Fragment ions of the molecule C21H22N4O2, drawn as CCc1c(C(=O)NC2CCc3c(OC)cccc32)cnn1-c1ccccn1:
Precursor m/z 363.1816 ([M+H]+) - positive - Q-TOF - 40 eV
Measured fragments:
mz <- c(78.0334, 91.0541, 107.0496, 115.0545, 117.0670, 119.0853, 132.0571, 133.0761, 146.0714, 147.0806, 172.0867, 174.1029, 200.0821, 217.1087)
intensity <- c(0.03, 0.19, 0.04, 0.05, 0.11, 0.04, 0.04, 0.07, 0.03, 1.00, 0.03, 0.28, 0.27, 0.30)
annotation <- c("C5H4N+", "C7H7+", "C7H7O+", "C9H7+", NA, "C9H11+", "C7H6N3+", NA, "C8H8N3+", "C10H11O+", "C10H10N3+", "C10H12N3+", "C11H10N3O+", "C11H13N4O+")
